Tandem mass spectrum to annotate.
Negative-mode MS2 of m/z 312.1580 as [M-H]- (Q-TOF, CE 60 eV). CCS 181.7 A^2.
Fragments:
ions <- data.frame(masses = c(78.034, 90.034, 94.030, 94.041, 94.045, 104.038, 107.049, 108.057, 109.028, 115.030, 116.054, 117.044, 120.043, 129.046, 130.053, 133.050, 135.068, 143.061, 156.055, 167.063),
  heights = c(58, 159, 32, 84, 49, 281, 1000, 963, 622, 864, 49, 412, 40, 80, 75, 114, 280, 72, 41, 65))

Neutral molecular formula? C15H19N7O. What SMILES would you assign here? COC1CN(Cc2ccc3c(c2)nnn3C)CC1c1c[nH]nn1.
